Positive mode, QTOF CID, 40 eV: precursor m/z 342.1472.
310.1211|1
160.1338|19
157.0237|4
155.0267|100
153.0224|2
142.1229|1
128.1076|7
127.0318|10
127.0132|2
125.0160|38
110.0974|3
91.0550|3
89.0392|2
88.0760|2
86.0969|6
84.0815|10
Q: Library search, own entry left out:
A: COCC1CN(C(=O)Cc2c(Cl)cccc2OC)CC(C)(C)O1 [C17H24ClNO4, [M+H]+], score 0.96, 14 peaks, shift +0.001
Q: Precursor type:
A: [M+H]+
Q: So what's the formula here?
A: C17H24ClNO4
Q: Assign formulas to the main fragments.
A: 160.1338 C8H18NO2+, 155.0267 C8H8ClO+, 125.0160 C7H6Cl+
Q: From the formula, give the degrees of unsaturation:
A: 6
Q: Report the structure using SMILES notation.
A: COCC1CN(C(=O)Cc2cc(Cl)ccc2OC)CC(C)(C)O1
